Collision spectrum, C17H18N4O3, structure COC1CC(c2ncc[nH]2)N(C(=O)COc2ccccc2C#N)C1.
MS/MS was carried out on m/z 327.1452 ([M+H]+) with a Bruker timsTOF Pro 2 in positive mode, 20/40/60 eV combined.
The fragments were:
strong (>30%): 119.061 [C7H7N2+] 327.146 [C17H19N4O3+]
medium (5-30%): 78.034 [C5H4N+] 95.061 [C5H7N2+] 102.034 [C7H4N+] 120.059 132.045 [C8H6NO+] 173.072 [C10H9N2O+] 201.067 [C11H9N2O2+] 233.093 [C12H13N2O3+]
weak (<5%): 82.029 [C4H4NO+] 83.037 84.044 [C4H6NO+] 104.050 [C7H6N+] 295.119 [C16H15N4O2+]
